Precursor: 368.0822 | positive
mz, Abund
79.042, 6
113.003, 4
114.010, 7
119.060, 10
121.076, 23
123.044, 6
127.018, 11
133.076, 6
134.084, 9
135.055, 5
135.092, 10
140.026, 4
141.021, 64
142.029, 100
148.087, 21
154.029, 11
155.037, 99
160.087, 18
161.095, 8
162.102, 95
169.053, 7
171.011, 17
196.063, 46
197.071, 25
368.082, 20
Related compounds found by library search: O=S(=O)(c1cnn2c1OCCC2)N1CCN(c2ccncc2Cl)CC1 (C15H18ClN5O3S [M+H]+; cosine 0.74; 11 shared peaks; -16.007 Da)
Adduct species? [M+H]+
Possible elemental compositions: C16H18ClN3O3S (-2.2 ppm), C13H12F2N7O2P (-2.4 ppm), C15H10FN9S (-4.0 ppm); 69 CHNOPSFCl formulas within 5 ppm
Which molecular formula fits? C16H18ClN3O3S
Looking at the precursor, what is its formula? C16H19ClN3O3S+
Write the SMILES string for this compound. COc1ccc(S(=O)(=O)N2CCN(c3ccncc3Cl)CC2)cc1
MS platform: Orbitrap ID-X
Collision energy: NCE 45%
